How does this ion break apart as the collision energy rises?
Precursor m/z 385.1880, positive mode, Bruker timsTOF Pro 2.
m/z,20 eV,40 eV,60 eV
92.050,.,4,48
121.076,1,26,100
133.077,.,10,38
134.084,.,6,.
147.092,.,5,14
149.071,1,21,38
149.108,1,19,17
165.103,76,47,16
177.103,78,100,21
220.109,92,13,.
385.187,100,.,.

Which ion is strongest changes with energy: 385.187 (C20H25N4O4+) at the low end, 121.076 (C7H9N2+) at the high end.
Adduct: [M+H]+
Formula: C20H24N4O4
Smiles: C(=O)(NCc1cccnc1N1CCOCC1)NCC1COc2ccccc2O1
